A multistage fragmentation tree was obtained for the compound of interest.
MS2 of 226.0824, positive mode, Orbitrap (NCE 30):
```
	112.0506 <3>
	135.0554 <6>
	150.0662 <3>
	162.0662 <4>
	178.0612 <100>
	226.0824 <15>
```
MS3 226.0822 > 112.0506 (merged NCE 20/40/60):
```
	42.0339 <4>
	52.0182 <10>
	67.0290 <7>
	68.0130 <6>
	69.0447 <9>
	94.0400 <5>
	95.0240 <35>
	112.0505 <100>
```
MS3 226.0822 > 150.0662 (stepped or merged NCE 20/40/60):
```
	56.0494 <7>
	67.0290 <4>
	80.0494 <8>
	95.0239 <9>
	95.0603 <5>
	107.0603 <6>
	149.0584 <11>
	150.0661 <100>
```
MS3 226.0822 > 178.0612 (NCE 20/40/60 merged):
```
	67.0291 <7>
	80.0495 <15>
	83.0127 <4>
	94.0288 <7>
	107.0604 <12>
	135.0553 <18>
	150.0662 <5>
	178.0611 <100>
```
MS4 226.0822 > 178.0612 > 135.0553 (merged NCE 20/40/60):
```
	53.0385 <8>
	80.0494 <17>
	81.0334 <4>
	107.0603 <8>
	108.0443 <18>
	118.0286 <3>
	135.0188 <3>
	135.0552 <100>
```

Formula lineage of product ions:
C9H12N3O4+ -(C5H6O3)-> C4H6N3O+
C9H12N3O4+ -(C2H4O3)-> C7H8N3O+
C9H12N3O4+ -(CH4O2)-> C8H8N3O2+ -(CHNO)-> C7H7N2O+
Ion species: [M+H]+
State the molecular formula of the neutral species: C9H11N3O4
Which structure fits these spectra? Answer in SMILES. N=c1ccn2c(n1)OC1C(O)C(CO)OC12
